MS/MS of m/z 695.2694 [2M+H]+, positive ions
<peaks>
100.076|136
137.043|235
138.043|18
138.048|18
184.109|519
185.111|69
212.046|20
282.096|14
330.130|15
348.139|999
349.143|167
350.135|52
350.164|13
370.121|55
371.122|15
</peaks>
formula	C17H21N3O3S
smiles	COC1CC(c2nc(C)no2)N(C(=O)C2CCCc3sccc32)C1
instrument	Bruker timsTOF Pro 2
collision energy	40 eV
ccs	246.2
